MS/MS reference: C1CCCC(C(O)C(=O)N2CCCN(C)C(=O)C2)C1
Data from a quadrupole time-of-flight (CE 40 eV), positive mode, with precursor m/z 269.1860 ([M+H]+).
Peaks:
strong (>30%): 128.050 95.086 [C7H11+]
medium (5-30%): 101.107 [C5H13N2+] 123.081 [C8H11O+] 129.103 [C6H13N2O+] 67.054 [C5H7+] 93.070 [C7H9+] 127.087 [C6H11N2O+] 97.064 [C6H9O+] 81.070 [C6H9+] 79.054 [C6H7+]
weak (<5%): 70.065 [C4H8N+]
